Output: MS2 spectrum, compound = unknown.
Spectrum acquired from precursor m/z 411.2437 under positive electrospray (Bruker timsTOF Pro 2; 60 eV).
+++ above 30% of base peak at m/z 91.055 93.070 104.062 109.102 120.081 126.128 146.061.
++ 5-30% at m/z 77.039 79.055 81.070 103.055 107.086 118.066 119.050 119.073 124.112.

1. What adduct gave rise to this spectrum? [M+H]+
2. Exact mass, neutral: 410.2352
3. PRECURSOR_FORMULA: C20H35N4O3S+
4. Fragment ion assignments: 146.061 C9H8NO+, 126.128 C8H16N+, 120.081 C8H10N+, 109.102 C8H13+, 104.062 C8H8+, 93.070 C7H9+, 91.055 C7H7+, 81.070 C6H9+
5. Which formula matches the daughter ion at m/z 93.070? C7H9+
6. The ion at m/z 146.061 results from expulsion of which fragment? C11H27N3O2S
7. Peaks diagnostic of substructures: 91.055 = benzyl/tropylium
8. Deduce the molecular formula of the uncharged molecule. C20H34N4O3S
9. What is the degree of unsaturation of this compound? 6
10. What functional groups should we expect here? tertiary amine; sulfonamide; urea; benzene ring
11. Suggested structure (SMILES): CNS(=O)(=O)Cc1ccc(CNC(=O)NCC2(N(C)C)CCCCCC2)cc1
12. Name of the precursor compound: 1-{[1-(dimethylamino)cycloheptyl]methyl}-3-({4-[(methylsulfamoyl)methyl]phenyl}methyl)urea
